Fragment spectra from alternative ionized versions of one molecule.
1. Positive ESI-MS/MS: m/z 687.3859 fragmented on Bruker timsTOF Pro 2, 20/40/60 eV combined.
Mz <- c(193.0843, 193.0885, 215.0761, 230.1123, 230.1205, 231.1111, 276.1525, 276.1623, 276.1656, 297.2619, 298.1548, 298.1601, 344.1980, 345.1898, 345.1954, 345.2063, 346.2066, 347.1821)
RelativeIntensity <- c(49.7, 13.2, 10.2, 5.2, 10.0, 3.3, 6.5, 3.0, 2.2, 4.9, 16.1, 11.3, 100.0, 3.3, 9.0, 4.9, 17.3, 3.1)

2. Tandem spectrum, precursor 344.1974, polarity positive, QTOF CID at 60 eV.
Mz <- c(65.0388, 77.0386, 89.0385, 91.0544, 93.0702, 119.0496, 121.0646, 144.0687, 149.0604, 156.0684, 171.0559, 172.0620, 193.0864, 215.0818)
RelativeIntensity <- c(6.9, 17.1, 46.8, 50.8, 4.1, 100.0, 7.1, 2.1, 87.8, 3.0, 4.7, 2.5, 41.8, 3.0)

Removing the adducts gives 343.1893 from 687.3859 as [2M+H]+, 343.1901 from 344.1974 as [M+H]+.
{"formula": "C19H25N3O3", "fragments": "from the [2M+H]+ precursor, 344.1980 C19H26N3O3+, 298.1548 C17H20N3O2+", "smiles": "CCOCc1cc(C(=O)N2CCCC(n3ccnc3)C2)ccc1OC"}
